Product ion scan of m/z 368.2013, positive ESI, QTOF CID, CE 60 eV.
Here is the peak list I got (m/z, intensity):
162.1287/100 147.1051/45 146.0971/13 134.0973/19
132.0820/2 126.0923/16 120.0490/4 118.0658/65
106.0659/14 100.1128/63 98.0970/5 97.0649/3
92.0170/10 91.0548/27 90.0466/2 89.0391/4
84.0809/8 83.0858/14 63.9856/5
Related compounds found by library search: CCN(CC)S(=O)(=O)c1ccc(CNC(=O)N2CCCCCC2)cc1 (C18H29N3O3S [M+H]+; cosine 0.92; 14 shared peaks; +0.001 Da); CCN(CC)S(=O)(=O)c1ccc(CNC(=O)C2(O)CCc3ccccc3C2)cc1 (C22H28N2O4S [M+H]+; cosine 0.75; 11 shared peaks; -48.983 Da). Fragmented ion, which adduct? [M+H]+. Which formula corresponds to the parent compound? C18H29N3O3S. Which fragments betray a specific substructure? 91.0548 = benzyl/tropylium; 84.0809 = tetrahydropyridinium (piperidine type). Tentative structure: CCN(CC)S(=O)(=O)c1ccc(CNC(=O)N2CCC(C)CC2)cc1.
